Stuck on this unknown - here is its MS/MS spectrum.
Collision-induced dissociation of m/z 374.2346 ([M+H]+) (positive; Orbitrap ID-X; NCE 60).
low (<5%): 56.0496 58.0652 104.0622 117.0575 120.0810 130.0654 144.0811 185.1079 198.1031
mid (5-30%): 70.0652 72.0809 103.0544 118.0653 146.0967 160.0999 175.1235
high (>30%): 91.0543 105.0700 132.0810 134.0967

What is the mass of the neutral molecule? 373.2266. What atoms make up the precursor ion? C23H28N5+. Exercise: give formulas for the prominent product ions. 134.0967 C9H12N+; 132.0810 C9H10N+; 91.0543 C7H7+. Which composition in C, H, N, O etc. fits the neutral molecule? C23H27N5. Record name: SANT-1. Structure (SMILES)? Cc1nn(-c2ccccc2)c(C)c1C=NN1CCN(Cc2ccccc2)CC1.
